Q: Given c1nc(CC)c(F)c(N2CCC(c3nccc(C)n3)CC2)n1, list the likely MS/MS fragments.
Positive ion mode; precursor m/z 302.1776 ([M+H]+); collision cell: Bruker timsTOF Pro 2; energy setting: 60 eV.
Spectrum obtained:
161.108=211
159.092=102
154.078=123
146.083=502
145.076=999
142.078=39
139.054=63
133.076=479
132.069=828
131.061=228
121.076=98
118.053=195
112.044=103
106.065=63
104.050=43
CCS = 175.1
